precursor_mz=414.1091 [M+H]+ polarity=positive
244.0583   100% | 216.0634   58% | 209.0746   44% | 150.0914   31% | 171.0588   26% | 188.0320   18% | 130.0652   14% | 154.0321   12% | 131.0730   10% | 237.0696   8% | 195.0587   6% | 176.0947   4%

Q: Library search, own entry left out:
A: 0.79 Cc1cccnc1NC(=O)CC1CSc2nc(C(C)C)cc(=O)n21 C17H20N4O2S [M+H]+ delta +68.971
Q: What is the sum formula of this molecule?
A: C18H18F3N3O3S
Q: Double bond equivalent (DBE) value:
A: 10
Q: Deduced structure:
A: CC(C)c1cc(=O)n2c(n1)SCC2CC(=O)Nc1ccc(OC(F)(F)F)cc1
Q: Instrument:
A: Orbitrap ID-X
Q: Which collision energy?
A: 60% (normalized)
